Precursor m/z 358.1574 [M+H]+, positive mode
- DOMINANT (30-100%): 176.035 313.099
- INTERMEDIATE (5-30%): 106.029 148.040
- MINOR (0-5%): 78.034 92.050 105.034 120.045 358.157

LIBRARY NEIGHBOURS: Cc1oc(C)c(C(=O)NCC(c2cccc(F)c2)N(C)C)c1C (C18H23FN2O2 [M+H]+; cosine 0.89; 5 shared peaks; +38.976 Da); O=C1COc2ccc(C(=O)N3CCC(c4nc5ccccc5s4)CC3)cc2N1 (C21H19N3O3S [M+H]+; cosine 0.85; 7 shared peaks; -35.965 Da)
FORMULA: C19H20FN3O3
FRAGMENTS: 313.099 C17H14FN2O3+; 176.035 C9H6NO3+; 148.040 C8H6NO2+; 120.045 C7H6NO+
GROUPS: amide; lactam; tertiary amine; benzene ring; aryl fluoride
SMILES: CN(C)C(CNC(=O)c1ccc2c(c1)OCC(=O)N2)c1cccc(F)c1
INSTRUMENT: Bruker timsTOF Pro 2
COLLISION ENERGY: stepped 20/40/60 eV
CCS: 190.6
